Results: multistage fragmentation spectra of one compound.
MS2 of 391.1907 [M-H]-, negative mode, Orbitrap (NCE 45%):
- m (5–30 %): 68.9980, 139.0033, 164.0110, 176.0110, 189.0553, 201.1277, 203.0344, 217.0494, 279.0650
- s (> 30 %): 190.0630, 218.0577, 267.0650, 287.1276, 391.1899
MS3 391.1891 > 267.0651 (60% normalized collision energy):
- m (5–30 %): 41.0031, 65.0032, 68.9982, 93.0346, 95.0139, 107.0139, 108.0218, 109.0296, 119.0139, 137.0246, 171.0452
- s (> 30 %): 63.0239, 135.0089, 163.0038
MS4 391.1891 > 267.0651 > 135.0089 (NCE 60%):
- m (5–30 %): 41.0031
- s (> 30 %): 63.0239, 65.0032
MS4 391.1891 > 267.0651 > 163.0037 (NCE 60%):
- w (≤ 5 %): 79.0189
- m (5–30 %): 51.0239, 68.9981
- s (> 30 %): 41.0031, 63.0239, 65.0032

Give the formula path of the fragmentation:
C25H27O4- -(C9H16)-> C16H11O4- -(C9H8O)-> C7H3O3-
C25H27O4- -(C9H16)-> C16H11O4- -(C8H8)-> C8H3O4-
formula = C25H28O4
class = Flavans
np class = Shikimates and Phenylpropanoids; Flavonoids
name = 8-[(2E)-3,7-dimethylocta-2,6-dienyl]-5,7-dihydroxy-2-phenyl-2,3-dihydrochromen-4-one
smiles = CC(C)=CCCC(C)=CCc1c(O)cc(O)c2c1OC(c1ccccc1)CC2=O
